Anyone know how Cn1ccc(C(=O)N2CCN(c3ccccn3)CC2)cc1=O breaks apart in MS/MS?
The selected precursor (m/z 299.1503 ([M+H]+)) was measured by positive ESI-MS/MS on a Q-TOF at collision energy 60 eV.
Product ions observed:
78.035:51[C5H4N+] 80.050:100[C5H6N+] 92.050:2[C6H6N+] 94.065:4[C6H8N+] 95.061:9[C5H7N2+] 104.050:3[C7H6N+] 107.061:11[C6H7N2+] 108.045:22[C6H6NO+] 109.053:7 119.061:7[C7H7N2+] 121.077:22[C7H9N2+] 131.062:2[C8H7N2+] 132.069:3[C8H8N2+] 133.077:2[C8H9N2+] 134.072:2[C7H8N3+] 136.040:7[C7H6NO2+] 145.077:3[C9H9N2+]
CCS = 168.9
